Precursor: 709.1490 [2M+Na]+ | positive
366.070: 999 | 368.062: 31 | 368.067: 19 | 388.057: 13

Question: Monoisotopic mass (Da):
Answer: 343.0802
Question: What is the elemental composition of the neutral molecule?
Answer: C14H15F2N3O3S
Question: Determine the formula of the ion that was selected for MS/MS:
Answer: C28H30F4N6NaO6S2+
Question: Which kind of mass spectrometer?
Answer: Bruker timsTOF Pro 2
Question: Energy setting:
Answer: 20/40/60 eV combined
Question: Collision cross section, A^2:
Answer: 249.8
